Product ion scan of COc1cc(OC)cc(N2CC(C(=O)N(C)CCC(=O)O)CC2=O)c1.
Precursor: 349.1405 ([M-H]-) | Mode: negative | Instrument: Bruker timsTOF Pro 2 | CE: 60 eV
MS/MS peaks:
<pre>
[112.040,100] = C5H6NO2-
[84.045,51] = C4H6NO-
[82.029,5] = C4H4NO-
</pre>
CCS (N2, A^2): 183.2
